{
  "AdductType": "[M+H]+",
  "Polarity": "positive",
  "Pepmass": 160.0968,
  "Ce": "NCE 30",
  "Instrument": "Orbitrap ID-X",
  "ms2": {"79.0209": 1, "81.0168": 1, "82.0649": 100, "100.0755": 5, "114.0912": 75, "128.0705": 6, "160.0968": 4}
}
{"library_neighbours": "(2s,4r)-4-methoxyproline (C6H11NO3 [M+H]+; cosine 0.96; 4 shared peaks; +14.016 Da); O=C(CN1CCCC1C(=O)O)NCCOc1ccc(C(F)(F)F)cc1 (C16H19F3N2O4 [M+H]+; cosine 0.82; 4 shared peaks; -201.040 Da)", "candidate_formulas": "C7H13NO3 (-0.1 ppm)", "formula": "C7H13NO3", "fragments": "128.0705 C6H10NO2+, 114.0912 C6H12NO+, 82.0649 C5H8N+", "neutral_losses": "CH4O (methanol) to 128.0705; CH2O2 (formic acid (or H2O + CO)) to 114.0912", "class": "Carboxylic acids and derivatives", "np_class": "Alkaloids / Ornithine alkaloids / Pyrrolidine alkaloids", "name": "(2S,4S)-4-Methoxy-1-methylpyrrolidine-2-carboxylic acid", "smiles": "COC1CC(C(=O)O)N(C)C1", "reported_from": "Petiveria alliacea"}
